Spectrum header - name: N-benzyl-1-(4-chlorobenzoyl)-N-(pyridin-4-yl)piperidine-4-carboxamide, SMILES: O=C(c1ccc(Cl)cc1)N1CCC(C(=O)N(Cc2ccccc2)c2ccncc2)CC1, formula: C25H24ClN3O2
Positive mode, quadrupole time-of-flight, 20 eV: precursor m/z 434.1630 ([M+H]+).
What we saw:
434.1641;1000 C25H25ClN3O2+, 91.0546;879 C7H7+, 339.1262;379 C20H20ClN2O+, 185.1078;350 C12H13N2+, 186.0915;173 C12H12NO+, 250.0632;38 C13H13ClNO2+, 138.9952;26 C7H4ClO+
Collision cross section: 215.0
